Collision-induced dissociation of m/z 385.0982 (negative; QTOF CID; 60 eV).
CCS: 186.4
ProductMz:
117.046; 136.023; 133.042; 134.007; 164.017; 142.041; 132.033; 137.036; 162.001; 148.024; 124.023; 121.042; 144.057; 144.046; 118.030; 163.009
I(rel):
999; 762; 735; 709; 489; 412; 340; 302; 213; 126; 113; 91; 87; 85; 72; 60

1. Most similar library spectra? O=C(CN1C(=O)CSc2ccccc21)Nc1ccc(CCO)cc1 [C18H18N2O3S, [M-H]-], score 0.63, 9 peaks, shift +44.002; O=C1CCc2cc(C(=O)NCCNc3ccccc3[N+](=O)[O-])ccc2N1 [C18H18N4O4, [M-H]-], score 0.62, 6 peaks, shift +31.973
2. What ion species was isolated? [M-H]-
3. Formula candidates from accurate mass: C11H24ClN6O3PS (-0.5 ppm), C18H18N4O4S (+1.6 ppm), C10H14F4N8O4 (-5.0 ppm), C22H20ClFO3 (-7.8 ppm); 161 CHNOPSFCl formulas within 10 ppm
4. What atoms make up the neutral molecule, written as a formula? C18H18N4O4S
5. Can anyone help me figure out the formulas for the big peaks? 164.017 C8H6NOS-; 136.023 C7H6NS-; 134.007 C7H4NS-; 133.042 C7H5N2O-; 117.046 C7H5N2-
6. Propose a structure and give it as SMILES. O=C(CN1C(=O)CSc2ccccc21)NCCNc1ccccc1[N+](=O)[O-]
7. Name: N-{2-[(2-nitrophenyl)amino]ethyl}-2-(3-oxo-3,4-dihydro-2H-1,4-benzothiazin-4-yl)acetamide
